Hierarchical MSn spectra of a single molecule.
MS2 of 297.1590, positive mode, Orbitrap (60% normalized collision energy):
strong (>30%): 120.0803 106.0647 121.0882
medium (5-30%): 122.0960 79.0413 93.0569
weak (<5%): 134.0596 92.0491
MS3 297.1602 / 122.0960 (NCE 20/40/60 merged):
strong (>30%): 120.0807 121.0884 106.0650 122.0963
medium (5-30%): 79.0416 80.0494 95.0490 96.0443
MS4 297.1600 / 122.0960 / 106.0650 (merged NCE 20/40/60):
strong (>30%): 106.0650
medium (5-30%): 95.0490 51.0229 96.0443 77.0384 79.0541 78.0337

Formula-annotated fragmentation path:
C18H21N2O2+, minus C10H9NO2 gives C8H12N+, minus CH4 gives C7H8N+
adduct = [M+H]+
formula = C18H20N2O2
smiles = COc1ccc2c(c1)CCN2C(=O)C(C)(C)c1cccnc1
